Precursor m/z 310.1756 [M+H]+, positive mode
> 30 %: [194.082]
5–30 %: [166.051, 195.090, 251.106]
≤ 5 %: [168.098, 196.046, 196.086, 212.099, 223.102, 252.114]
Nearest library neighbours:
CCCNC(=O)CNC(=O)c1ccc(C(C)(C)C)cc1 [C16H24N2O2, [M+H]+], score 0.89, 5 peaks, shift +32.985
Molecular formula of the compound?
C15H23N3O4
Q: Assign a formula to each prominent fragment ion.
194.082 C10H12NO3+; 166.051 C8H8NO3+
Give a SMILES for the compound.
O=C(CNC(=O)c1[nH]c(C)c(C(=O)OCC)c1C)NCCC
Instrument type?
Bruker timsTOF Pro 2
CE:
20 eV
Collision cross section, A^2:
180.7
